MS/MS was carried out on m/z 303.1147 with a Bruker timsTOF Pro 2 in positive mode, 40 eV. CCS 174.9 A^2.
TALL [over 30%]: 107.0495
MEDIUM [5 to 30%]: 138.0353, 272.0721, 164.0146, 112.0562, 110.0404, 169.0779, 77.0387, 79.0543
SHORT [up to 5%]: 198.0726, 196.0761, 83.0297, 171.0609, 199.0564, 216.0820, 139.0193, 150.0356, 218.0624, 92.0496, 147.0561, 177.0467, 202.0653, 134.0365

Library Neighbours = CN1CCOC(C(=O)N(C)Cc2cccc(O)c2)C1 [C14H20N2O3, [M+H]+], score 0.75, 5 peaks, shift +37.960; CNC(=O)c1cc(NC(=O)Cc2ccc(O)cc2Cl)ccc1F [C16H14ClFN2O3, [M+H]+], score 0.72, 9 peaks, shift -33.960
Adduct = [M+H]+
Candidate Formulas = C10H21Cl2FN4O (-0.7 ppm), C16H15FN2O3 (+2.5 ppm), C9H23N2O5PS (+3.0 ppm), C14H20FO4P (-3.0 ppm); 50 CHNOPSFCl formulas within 10 ppm
Formula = C16H15FN2O3
Smiles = CNC(=O)c1cc(NC(=O)Cc2cccc(O)c2)ccc1F
